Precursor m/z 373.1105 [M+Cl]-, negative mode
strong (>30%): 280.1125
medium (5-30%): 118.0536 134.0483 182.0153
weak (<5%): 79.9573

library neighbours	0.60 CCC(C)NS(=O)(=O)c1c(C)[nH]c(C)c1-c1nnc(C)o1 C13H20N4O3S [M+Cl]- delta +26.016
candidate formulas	C15H22N4O3S (-0.5 ppm), C13H24FN2O5P (+1.2 ppm), C15H19F5N2O (-1.9 ppm), C15H20ClFN6 (-3.3 ppm); 24 CHNOPSFCl formulas within 5 ppm
formula	C15H22N4O3S
precursor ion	C15H22ClN4O3S-
groups	sulfonamide; piperidine
smiles	Cc1nnc(-c2c(C)[nH]c(C)c2S(=O)(=O)N2CCCC(C)C2)o1
name	1-{[2,5-dimethyl-4-(5-methyl-1,3,4-oxadiazol-2-yl)-1H-pyrrol-3-yl]sulfonyl}-3-methylpiperidine
instrument	Orbitrap ID-X
collision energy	60% (normalized)
